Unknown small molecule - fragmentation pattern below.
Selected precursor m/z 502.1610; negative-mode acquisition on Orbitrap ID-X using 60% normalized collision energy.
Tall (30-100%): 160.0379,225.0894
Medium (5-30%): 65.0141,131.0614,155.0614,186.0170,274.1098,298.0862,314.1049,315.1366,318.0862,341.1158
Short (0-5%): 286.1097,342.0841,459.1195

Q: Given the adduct [M-H]-, what is the neutral mass? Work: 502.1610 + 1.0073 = 503.1683 Da.
Against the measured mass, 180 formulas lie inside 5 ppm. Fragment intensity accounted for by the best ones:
C26H20F3N7O +0.3 ppm, 100%
C17H31FN3O11P +0.5 ppm, 94%
C21H34N3O5PS2 +1.0 ppm, 100%
C20H27F6N3O3S +1.1 ppm, 94%
Parsimony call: C26H20F3N7O (+0.3 ppm, RDBE 19) beats C21H34N3O5PS2, which covers the fragments equally but needs more heteroatom kinds.
The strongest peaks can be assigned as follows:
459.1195 C24H14F3N6O-, loss of C2H5N
314.1049 C18H12N5O-, loss of C8H7F3N2
286.1097 C17H12N5-, loss of C9H7F3N2O
225.0894 C11H9N6-, loss of C15H10F3NO
186.0170 C8H3F3NO-, loss of C18H16N6
160.0379 C7H5F3N-, loss of C19H14N6O
131.0614 C8H7N2-, loss of C18H12F3N5O
Substructures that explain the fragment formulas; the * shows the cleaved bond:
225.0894 *Nc1nc(-c2cccnc2)nc2c1cnn2C
186.0170 *C(=O)Nc1cccc(C(F)(F)F)c1
160.0379 *Nc1cccc(C(F)(F)F)c1
Identified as NVP-BHG712 (C26H20F3N7O); SMILES: Cc1ccc(C(=O)Nc2cccc(C(F)(F)F)c2)cc1Nc1nc(-c2cccnc2)nc2c1cnn2C
Compound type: Benzenoids > Benzene and substituted derivatives > Anilides
